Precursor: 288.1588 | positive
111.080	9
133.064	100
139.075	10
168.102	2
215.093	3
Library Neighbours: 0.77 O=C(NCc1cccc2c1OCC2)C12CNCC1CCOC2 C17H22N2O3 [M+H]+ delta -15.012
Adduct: [M+H]+
Formula: C17H21NO3
Rdbe: 8
Smiles: c12c(cccc1CNC(=O)C13CCCC1OCC3)CCO2
Instrument: Orbitrap ID-X
Collision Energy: NCE 30
